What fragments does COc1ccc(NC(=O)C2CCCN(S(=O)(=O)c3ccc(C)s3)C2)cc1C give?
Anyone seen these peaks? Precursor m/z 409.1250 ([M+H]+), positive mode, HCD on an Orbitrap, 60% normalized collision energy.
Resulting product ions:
productMz: [53.038, 56.049, 84.081, 85.010, 97.010, 111.026, 113.005, 138.091, 160.973, 192.085]
ab: [7.5, 4.3, 8.5, 7.9, 14.5, 4.4, 46.0, 9.2, 100.0, 15.2]
label: ["C4H5+", "C3H6N+", "C5H10N+", "C4H5S+", "C5H5S+", null, null, "C8H12NO+", "C5H5O2S2+", null]
